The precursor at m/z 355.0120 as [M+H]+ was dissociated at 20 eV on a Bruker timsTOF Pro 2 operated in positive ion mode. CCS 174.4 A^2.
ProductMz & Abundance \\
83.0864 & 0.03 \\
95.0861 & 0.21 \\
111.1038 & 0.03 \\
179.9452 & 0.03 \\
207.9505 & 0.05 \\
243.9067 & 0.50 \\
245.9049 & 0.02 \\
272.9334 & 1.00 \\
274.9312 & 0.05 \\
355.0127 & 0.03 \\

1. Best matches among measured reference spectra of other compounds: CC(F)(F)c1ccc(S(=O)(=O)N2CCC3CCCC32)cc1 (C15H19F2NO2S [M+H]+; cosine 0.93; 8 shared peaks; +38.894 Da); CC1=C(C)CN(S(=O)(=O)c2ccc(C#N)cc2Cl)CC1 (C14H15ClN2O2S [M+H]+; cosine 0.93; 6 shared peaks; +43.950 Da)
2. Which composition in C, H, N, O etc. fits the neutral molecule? C14H15BrN2O2S
3. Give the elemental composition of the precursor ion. C14H16BrN2O2S+
4. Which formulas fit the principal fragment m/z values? 272.9334 C8H6BrN2O2S+; 243.9067 C7H3BrNO2S+; 179.9452 C7H3BrN+; 95.0861 C7H11+; 83.0864 C6H11+
5. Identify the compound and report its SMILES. CC1=C(C)CN(S(=O)(=O)c2ccc(C#N)c(Br)c2)CC1
